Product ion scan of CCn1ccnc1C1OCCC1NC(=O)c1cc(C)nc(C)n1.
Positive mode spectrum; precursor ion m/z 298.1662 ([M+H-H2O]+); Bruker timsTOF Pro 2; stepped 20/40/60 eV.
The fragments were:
[298.167, 86] [C16H20N5O+]; [202.098, 100] [C11H12N3O+]; [174.067, 49] [C9H8N3O+]; [173.058, 3] [C9H7N3O+]; [172.051, 4] [C9H6N3O+]; [159.043, 7] [C8H5N3O+]; [146.072, 8] [C8H8N3+]; [131.061, 3] [C8H7N2+]; [123.056, 62] [C6H7N2O+]; [106.065, 2] [C7H8N+]; [104.050, 3] [C7H6N+]; [97.076, 33] [C5H9N2+]
Ion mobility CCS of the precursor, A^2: 174.9
